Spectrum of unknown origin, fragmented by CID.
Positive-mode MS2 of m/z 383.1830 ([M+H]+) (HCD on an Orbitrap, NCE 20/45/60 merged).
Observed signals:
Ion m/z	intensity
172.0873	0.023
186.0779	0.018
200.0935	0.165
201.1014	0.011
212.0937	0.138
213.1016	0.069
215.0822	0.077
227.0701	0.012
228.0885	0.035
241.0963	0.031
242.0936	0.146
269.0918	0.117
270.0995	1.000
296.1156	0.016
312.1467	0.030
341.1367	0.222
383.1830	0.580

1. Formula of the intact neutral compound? C19H22N6O3
2. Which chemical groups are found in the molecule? amide; benzene ring; imidazole
3. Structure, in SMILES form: CC(Oc1ccc2c(c1)OCCn1cc(-c3ncnn3C(C)C)nc1-2)C(N)=O
